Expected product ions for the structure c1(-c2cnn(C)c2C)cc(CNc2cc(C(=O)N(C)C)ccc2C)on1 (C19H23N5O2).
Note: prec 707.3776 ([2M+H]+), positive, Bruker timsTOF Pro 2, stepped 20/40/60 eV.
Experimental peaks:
**tall, above 30% of base peak** 309.1351 [C17H17N4O2+] 354.1929 [C19H24N5O2+]
**medium, 5-30%** 144.0811 [C10H10N+] 281.1405 [C16H17N4O+]
**short, below 5%** 191.1188 [C11H15N2O+] 240.1372
CCS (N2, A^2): 254.9
